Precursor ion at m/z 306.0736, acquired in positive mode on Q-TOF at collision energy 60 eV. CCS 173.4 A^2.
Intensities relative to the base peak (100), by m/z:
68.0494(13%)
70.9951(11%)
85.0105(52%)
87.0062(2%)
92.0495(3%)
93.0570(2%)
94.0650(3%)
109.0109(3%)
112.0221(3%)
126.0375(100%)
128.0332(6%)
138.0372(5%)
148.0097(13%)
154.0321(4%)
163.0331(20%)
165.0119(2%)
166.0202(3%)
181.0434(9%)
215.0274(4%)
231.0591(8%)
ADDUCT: [M+H]+
FORMULA: C14H15N3OS2
GROUPS: thiophene, thiazole, pyrimidine
NAME: 3-[(2,4-dimethyl-1,3-thiazol-5-yl)methyl]-6-ethyl-3H,4H-thieno[2,3-d]pyrimidin-4-one
SMILES: CCc1cc2c(=O)n(Cc3sc(C)nc3C)cnc2s1
